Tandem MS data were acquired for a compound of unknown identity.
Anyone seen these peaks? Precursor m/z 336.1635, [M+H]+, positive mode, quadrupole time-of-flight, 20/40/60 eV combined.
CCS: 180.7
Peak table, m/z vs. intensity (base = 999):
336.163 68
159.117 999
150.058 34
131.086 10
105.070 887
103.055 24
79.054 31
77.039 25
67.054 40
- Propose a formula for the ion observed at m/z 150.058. C5H12NO2S+
- What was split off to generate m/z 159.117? C6H11NO3S
- Which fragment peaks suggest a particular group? 77.039 = phenyl
- Deduce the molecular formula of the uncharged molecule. C18H25NO3S
- Present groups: amide, sulfone, benzene ring
- Structure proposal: Cc1cccc(C2(C(=O)NCC3CCS(=O)(=O)C3)CCCC2)c1
